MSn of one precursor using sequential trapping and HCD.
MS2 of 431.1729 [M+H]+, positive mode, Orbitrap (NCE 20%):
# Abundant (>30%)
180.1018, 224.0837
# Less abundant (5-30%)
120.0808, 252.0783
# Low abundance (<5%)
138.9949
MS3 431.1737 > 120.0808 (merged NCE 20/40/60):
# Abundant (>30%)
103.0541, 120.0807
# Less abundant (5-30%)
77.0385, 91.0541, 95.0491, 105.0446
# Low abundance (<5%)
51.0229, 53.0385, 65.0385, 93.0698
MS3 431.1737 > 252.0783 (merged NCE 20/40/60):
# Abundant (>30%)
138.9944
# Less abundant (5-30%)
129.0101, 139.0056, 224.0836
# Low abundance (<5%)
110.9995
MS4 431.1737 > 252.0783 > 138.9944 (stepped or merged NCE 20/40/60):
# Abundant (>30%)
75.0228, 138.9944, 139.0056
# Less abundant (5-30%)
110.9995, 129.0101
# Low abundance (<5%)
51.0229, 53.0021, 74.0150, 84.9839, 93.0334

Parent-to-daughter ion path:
C23H28ClN2O4+ -(C15H18ClNO4)-> C8H10N+
C23H28ClN2O4+ -(C10H13NO2)-> C13H15ClNO2+ -(C6H11NO)-> C7H4ClO+
Which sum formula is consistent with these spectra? C23H27ClN2O4. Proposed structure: COC(=O)C(Cc1ccccc1)NC(=O)C(CC(C)C)NC(=O)c1ccc(Cl)cc1.
